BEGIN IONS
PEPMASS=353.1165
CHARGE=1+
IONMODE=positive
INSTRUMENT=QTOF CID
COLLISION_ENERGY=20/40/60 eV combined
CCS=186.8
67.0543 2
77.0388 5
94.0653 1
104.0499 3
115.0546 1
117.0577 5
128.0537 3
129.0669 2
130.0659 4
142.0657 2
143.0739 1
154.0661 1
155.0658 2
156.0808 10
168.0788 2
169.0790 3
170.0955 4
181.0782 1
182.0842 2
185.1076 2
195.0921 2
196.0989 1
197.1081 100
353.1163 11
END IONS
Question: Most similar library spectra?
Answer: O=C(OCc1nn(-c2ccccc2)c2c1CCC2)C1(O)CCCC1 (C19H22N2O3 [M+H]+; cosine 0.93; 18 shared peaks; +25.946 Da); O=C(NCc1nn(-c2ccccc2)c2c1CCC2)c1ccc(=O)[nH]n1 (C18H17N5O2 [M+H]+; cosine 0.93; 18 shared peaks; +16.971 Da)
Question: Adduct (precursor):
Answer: [M+H]+
Question: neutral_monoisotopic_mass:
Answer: 352.1091
Question: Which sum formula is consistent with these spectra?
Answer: C19H17ClN4O
Question: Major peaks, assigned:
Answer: 197.1081 C13H13N2+; 77.0388 C6H5+
Question: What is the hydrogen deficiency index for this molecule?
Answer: 13
Question: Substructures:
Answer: amide, benzene ring, pyridine, pyrazole, aryl chloride
Question: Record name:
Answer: 4-chloro-N-({1-phenyl-1H,4H,5H,6H-cyclopenta[c]pyrazol-3-yl}methyl)pyridine-2-carboxamide
Question: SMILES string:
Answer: O=C(NCc1nn(-c2ccccc2)c2c1CCC2)c1cc(Cl)ccn1
